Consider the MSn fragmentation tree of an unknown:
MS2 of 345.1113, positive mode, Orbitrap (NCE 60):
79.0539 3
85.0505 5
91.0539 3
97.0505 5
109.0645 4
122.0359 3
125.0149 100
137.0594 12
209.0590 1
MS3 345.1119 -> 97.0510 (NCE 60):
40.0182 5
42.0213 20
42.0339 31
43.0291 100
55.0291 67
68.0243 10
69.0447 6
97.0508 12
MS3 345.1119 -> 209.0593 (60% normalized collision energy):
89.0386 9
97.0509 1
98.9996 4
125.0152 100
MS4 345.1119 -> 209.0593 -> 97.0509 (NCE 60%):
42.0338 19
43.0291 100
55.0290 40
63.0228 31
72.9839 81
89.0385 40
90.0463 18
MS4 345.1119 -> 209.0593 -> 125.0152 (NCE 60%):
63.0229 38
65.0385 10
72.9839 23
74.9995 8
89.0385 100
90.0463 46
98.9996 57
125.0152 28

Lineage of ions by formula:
C17H18ClN4O2+ -(C14H13ClO2)-> C3H5N4+
C17H18ClN4O2+ -(C3H9ClN4)-> C14H9O2+
Q: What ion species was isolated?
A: [M+H]+
Q: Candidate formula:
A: C17H17ClN4O2
Q: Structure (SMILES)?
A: COc1cccc(CNc2ncn[nH]2)c1OCc1ccc(Cl)cc1
